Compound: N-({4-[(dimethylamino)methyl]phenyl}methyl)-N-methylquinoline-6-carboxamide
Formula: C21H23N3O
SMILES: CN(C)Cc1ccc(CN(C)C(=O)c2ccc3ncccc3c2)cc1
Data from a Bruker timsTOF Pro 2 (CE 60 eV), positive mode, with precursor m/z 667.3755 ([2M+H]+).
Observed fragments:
289.133 (100), 156.044 (83), 290.132 (8), 334.193 (5), 160.079 (4)
